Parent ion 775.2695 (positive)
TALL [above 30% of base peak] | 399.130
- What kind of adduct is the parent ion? [2M+Na]+
- Which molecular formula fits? C20H19F3N2O2
- MS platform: Bruker timsTOF Pro 2
- CE: 40 eV
- Collision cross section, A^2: 269.1
